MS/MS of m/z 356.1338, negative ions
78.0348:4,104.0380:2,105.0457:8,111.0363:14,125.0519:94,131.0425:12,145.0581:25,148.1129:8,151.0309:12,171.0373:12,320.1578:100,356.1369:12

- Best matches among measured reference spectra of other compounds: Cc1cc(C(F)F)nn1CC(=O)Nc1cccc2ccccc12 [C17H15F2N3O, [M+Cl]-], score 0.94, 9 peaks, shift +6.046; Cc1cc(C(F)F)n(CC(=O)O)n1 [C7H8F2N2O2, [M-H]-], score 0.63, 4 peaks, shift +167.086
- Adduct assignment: [M+Cl]-
- Which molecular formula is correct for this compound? C17H21F2N3O
- Assigned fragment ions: 320.1578 C17H20F2N3O-; 171.0373 C7H5F2N2O-; 151.0309 C7H4FN2O-; 148.1129 C10H14N-; 145.0581 C6H7F2N2-; 131.0425 C5H5F2N2-; 125.0519 C6H6FN2-; 111.0363 C5H4FN2-
- Double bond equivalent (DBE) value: 8
- Compound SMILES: CCC(C)c1ccc(NC(=O)Cn2nc(C(F)F)cc2C)cc1
- Instrument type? Orbitrap ID-X, MSn scans merged into one pseudo-MS2
- CE: merged NCE 15/20/40/60
